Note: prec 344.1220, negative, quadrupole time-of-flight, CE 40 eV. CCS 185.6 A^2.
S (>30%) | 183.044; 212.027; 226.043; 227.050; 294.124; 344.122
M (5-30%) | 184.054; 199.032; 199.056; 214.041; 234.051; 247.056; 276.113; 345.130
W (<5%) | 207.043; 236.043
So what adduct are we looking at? [M-H]-
Assigned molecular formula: C18H17F2N3O2
SMILES: N#Cc1cnc2ccc(OC(F)F)cc2c1NCC1CC2CCC1O2
